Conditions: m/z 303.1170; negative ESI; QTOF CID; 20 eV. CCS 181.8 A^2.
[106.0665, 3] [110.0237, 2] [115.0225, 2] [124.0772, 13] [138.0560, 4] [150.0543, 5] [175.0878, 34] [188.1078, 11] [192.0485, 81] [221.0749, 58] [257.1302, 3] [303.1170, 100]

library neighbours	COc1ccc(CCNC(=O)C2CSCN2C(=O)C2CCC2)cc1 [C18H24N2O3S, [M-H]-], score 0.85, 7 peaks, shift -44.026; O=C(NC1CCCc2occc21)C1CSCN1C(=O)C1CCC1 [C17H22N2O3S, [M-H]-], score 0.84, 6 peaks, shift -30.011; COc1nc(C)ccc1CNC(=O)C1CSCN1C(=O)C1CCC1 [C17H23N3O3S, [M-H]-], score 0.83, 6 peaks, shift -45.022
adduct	[M-H]-
candidate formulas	C16H20N2O2S (-0.9 ppm), C10H23Cl2FN4O (+3.2 ppm), C18H21ClO2 (+4.2 ppm); 43 CHNOPSFCl formulas within 10 ppm
formula	C16H20N2O2S
fragments	221.0749 C11H13N2OS-; 192.0485 C10H10NOS-; 175.0878 C10H11N2O-
groups	amide; thioether; benzene ring
smiles	Cc1ccccc1NC(=O)C1CSCN1C(=O)C1CCC1
